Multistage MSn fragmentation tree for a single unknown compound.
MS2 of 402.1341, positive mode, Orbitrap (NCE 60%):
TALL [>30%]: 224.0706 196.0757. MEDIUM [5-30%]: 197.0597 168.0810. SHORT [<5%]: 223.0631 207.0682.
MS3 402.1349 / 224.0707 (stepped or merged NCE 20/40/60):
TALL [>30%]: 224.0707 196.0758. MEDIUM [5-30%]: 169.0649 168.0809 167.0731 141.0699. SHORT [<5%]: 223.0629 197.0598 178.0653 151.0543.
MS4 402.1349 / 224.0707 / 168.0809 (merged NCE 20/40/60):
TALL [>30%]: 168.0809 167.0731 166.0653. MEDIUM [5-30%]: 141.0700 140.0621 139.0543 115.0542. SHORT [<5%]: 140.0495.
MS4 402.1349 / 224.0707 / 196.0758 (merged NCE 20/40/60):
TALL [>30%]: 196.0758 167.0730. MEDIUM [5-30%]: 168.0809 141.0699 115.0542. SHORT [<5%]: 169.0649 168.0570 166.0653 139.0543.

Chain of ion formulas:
C24H20NO5+, minus C10H10O3 gives C14H10NO2+, minus C2O2 gives C12H10N+
C24H20NO5+, minus C10H10O3 gives C14H10NO2+, minus CO gives C13H10NO+
Note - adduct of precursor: [M+H]+. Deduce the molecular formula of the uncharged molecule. C24H19NO5. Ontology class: Phenol esters. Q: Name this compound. Oxyphenisatin acetate. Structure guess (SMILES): CC(=O)Oc1ccc(C2(c3ccc(OC(C)=O)cc3)C(=O)Nc3ccccc32)cc1.
